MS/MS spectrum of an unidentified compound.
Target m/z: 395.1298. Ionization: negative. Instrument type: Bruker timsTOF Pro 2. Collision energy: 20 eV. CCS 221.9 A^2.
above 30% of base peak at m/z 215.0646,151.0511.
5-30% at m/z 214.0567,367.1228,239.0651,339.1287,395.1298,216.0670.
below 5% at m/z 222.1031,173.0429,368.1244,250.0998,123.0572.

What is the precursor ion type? [M-H]-
Formula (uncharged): C19H20N6O2S
What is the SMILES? CN(C)C(=O)Cn1cc(C(=O)Nc2nc(-c3ccc4c(c3)CCC4)cs2)nn1
